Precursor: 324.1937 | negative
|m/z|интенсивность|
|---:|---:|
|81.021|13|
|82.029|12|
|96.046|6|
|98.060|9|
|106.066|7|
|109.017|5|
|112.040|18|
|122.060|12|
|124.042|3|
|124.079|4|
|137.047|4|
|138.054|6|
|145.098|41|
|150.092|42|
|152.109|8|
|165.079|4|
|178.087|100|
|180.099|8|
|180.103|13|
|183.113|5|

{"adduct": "[M-H]-", "neutral_mass": "325.2002", "candidate_formulas": "C16H33ClFNS (+1.1 ppm), C16H27N3O4 (+2.5 ppm), C10H28N7O3P (+5.7 ppm); 22 CHNOPSFCl formulas within 10 ppm", "formula": "C16H27N3O4", "groups": "carboxylic acid; amide; lactam; tertiary amine", "smiles": "C(=O)(O)CN(CCN(C)C)C(=O)C1CC(=O)N(C2CCCC2)C1", "instrument": "Bruker timsTOF Pro 2", "collision_energy": "40 eV", "ccs": "185.5"}
